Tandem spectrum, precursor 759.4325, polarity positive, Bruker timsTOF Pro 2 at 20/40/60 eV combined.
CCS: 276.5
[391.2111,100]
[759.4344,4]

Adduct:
[2M+Na]+
How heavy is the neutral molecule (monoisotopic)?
368.2212
MolecularFormula:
C21H28N4O2
